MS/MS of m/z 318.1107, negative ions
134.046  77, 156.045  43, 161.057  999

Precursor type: [M-H]-
MolecularFormula: C16H13N7O
SMILES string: O=C(Cn1ccc2ccccc21)Nc1cc(-n2cncn2)ncn1
Which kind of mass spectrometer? Orbitrap ID-X
CE: NCE 45%
